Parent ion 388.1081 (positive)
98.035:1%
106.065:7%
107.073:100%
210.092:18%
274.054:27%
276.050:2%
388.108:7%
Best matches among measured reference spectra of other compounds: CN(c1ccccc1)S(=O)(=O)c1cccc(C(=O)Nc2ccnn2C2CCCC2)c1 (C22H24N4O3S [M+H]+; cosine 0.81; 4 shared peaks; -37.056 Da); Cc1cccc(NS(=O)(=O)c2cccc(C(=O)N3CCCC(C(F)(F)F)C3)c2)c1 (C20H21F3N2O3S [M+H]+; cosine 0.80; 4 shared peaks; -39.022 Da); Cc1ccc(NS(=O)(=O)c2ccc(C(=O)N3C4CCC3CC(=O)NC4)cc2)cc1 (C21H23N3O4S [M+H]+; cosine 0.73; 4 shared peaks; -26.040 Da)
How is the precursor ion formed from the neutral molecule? [M+H]+
Which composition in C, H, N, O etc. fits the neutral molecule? C17H17N5O4S
Structure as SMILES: Cc1ccc(NS(=O)(=O)c2ccc(C(=O)NCc3n[nH]c(=O)[nH]3)cc2)cc1
Instrument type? Bruker timsTOF Pro 2
CE: 20 eV
CCS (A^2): 205.1
